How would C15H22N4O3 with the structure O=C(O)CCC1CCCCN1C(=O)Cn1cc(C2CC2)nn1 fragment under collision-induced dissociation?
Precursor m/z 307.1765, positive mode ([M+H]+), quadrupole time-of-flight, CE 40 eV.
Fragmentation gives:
(82.0654 m/z, 0.05) C5H8N+ / (84.0449 m/z, 0.04) C4H6NO+ / (84.0812 m/z, 0.05) C5H10N+ / (94.0657 m/z, 0.23) C6H8N+ / (95.0860 m/z, 0.07) C7H11+ / (96.0810 m/z, 0.06) C6H10N+ / (110.0605 m/z, 0.11) C6H8NO+ / (110.0972 m/z, 0.13) C7H12N+ / (120.0813 m/z, 0.04) C8H10N+ / (122.0972 m/z, 0.06) C8H12N+ / (123.0813 m/z, 0.05) C8H11O+ / (138.0921 m/z, 1.00) C8H12NO+ / (140.1079 m/z, 0.98) C8H14NO+ / (156.1027 m/z, 0.11) C8H14NO2+ / (158.1182 m/z, 0.07) C8H16NO2+ / (170.1183 m/z, 0.17) C9H16NO2+
Collision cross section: 174.3
